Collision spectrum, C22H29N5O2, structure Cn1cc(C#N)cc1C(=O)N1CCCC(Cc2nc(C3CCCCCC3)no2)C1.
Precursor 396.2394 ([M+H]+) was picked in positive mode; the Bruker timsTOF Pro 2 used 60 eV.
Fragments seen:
**big peaks** 133.0403 139.1236
**mid-size peaks** 105.0456 78.0349
**small peaks** 95.0866 122.0970 165.1030 81.0713
